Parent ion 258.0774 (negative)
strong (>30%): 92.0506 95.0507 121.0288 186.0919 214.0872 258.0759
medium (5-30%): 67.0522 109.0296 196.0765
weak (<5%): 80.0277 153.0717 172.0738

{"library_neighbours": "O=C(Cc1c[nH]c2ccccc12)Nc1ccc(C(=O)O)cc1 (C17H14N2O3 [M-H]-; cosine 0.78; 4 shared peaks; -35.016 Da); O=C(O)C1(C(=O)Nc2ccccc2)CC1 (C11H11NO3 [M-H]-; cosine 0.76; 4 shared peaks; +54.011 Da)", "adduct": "[M-H]-", "formula": "C14H13NO4", "precursor_ion": "C14H12NO4-", "fragments": "214.0872 C13H12NO2-; 186.0919 C12H12NO-; 121.0288 C7H5O2-; 95.0507 C6H7O-; 92.0506 C6H6N-", "rdbe": "9", "groups": "carboxylic acid, amide, benzene ring, furan", "smiles": "c1ccc(C(=O)O)cc1NC(=O)c1oc(C)cc1C", "name": "3-(3,5-dimethylfuran-2-amido)benzoic acid", "instrument": "Bruker timsTOF Pro 2", "collision_energy": "stepped 20/40/60 eV", "ccs": "171.2"}
